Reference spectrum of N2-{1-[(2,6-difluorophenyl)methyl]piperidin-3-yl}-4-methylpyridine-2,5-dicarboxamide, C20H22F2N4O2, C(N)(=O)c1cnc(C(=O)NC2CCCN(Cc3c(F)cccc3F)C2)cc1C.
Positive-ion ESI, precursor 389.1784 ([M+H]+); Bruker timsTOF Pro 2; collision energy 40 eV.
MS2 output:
# mz	height
127.036	100
135.056	3
210.110	87
246.124	4
